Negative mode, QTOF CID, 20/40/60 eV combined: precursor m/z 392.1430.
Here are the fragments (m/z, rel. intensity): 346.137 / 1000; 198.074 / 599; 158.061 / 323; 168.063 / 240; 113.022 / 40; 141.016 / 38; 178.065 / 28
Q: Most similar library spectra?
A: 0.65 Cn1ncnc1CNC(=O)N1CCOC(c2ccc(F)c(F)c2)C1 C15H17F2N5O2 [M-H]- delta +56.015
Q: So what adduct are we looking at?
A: [M+HCOO]-
Q: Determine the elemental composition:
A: C18H19F2N3O2
Q: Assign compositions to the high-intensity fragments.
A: 346.137 C18H18F2N3O2-; 198.074 C10H10F2NO-; 168.063 C9H8F2N-; 158.061 C10H8NO-; 141.016 C7H3F2O-; 113.022 C6H3F2-
Q: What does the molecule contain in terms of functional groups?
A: urea; benzene ring; pyridine; morpholine; aryl fluoride
Q: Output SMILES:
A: CC(NC(=O)N1CCOC(c2ccc(F)c(F)c2)C1)c1cccnc1
Q: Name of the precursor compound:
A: 2-(3,4-difluorophenyl)-N-[1-(pyridin-3-yl)ethyl]morpholine-4-carboxamide
